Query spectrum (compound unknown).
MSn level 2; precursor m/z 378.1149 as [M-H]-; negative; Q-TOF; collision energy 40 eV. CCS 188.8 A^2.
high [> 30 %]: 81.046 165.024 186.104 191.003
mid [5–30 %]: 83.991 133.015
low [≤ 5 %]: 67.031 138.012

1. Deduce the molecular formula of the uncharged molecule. C18H17N7OS
2. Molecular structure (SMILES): c1[nH]nc(-c2nccs2)c1NC(=O)N(Cc1ccccc1)Cc1cc[nH]n1
